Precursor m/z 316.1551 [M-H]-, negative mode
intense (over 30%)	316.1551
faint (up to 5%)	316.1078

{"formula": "C18H23NO4", "precursor_ion": "C18H22NO4-", "instrument": "Orbitrap ID-X", "collision_energy": "NCE 20"}
